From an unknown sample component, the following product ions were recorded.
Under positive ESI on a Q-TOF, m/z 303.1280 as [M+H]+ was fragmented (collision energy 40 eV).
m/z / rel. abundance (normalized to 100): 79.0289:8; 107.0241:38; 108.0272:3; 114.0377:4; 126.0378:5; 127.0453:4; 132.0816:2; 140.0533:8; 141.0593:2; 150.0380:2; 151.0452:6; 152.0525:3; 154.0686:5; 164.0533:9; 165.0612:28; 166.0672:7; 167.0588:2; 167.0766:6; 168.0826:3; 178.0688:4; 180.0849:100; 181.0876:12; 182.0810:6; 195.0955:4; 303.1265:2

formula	C15H18N4OS
name	5-[3-(4-ethyl-1,3-thiazol-2-yl)piperidine-1-carbonyl]pyrimidine
smiles	CCc1csc(C2CCCN(C(=O)c3cncnc3)C2)n1
